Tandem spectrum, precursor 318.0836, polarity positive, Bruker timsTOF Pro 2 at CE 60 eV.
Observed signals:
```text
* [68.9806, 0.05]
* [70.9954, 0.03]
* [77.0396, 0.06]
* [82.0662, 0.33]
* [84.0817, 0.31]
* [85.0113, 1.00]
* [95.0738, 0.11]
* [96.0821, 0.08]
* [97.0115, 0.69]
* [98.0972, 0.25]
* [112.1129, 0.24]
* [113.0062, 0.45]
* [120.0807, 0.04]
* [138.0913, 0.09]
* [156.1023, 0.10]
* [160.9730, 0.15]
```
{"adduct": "[M+H]+", "formula": "C13H19NO4S2", "smiles": "Cc1ccsc1S(=O)(=O)N1CCC(CCC(=O)O)CC1"}
